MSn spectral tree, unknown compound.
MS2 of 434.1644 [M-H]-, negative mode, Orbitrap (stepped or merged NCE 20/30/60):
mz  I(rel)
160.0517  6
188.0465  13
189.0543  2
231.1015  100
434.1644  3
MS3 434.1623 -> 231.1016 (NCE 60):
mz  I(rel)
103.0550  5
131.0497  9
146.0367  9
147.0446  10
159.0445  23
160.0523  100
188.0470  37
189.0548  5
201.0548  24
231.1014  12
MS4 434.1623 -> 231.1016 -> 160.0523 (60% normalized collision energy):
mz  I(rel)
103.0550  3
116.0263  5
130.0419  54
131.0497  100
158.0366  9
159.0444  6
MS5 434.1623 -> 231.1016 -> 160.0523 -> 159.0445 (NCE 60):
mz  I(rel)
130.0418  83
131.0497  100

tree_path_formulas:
C22H28NO6S- -(C8H13NO3S)-> C14H15O3- -(C4H7O)-> C10H8O2- -(H)-> C10H7O2-
formula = C22H29NO6S
smiles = N(C(=O)C(C)Oc1ccc2c(CCCC)cc(=O)oc2c1C)C(CCSC)C(=O)O
name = EiM07-16990
